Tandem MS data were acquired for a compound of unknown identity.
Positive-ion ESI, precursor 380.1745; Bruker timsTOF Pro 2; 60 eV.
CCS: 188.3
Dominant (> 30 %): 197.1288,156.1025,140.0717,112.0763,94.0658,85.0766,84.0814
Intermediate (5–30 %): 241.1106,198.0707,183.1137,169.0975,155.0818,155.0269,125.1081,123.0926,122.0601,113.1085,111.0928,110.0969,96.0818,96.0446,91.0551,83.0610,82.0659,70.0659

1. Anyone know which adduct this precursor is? [M+H]+
2. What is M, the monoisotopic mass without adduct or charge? 379.1663
3. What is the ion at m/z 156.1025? C8H14NO2+
4. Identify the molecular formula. C19H26ClN3O3
5. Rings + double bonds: 8
6. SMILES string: CN1CCC(C(=O)N2CCN(CCOc3ccc(Cl)cc3)CC2)CC1=O
